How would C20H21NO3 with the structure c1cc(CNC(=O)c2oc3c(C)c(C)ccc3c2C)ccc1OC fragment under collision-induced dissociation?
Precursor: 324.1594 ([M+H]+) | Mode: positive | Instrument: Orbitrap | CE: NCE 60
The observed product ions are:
Product m/z | Relative | Annotation
91.0538 | 54 | C7H7+
95.0489 | 31 | C6H7O+
121.0644 | 999 | C8H9O+
131.0851 | 34 | C10H11+
135.0443 | 189 | C8H7O2+
187.0752 | 186 | C12H11O2+
